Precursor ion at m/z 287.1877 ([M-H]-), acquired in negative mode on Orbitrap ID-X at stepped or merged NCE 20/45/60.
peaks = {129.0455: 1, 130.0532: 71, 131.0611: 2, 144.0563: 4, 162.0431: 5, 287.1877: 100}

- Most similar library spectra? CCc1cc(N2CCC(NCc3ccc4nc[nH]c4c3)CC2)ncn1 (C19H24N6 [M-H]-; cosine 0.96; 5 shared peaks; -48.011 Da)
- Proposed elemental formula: C16H24N4O
- Write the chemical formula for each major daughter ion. 144.0563 C8H6N3-; 130.0532 C8H6N2-
- Fragment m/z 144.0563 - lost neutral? C8H17NO
- Name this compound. N-[(1H-1,3-benzodiazol-5-yl)methyl]-1-(2-methoxyethyl)piperidin-4-amine
- Structural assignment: COCCN1CCC(NCc2ccc3nc[nH]c3c2)CC1
